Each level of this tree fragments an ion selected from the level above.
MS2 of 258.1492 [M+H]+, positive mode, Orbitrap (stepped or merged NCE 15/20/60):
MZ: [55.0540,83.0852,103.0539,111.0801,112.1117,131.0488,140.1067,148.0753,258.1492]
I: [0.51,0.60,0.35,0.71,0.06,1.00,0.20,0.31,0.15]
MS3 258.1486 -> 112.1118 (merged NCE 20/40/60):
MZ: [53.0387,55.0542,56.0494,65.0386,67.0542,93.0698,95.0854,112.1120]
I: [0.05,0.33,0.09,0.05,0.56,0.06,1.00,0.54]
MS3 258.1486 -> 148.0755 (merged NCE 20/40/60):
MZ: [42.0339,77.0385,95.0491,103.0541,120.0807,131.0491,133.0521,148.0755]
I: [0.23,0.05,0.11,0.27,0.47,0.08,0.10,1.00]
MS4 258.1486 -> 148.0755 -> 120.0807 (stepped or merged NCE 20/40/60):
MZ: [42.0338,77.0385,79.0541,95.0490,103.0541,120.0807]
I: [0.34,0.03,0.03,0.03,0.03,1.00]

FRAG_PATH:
C16H20NO2+ -(C9H6O2)-> C7H14N+
C16H20NO2+ -(C7H10O)-> C9H10NO+ -(CO)-> C8H10N+
1. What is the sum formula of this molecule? C16H19NO2
2. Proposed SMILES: CC1(C)CC(C(=O)NCc2coc3ccccc23)C1
